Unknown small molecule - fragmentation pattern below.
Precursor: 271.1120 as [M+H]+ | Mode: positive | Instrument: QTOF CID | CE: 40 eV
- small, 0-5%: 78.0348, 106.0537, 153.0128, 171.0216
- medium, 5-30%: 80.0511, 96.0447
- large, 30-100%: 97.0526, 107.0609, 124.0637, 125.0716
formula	C12H18N2O3S
smiles	Cc1cc(NS(=O)(=O)CCC2(C)CC2)c[nH]c1=O
